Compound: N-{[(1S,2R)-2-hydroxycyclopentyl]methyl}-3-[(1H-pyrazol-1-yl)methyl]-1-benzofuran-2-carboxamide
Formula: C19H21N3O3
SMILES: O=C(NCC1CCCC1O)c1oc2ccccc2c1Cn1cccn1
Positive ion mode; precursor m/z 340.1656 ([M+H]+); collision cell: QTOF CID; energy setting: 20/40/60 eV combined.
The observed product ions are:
s (>30%): [159.045 [C10H7O2+], 174.056 [C10H8NO2+], 272.129 [C16H18NO3+], 340.166 [C19H22N3O3+]]
m (5-30%): [77.039 [C6H5+], 79.055 [C6H7+], 81.070 [C6H9+], 97.065 [C6H9O+], 98.097 [C6H12N+], 103.055 [C8H7+], 131.050 [C9H7O+], 133.065 [C9H9O+], 146.061 [C9H8NO+], 175.049, 186.056 [C11H8NO2+], 225.067 [C13H9N2O2+]]
CCS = 182.9
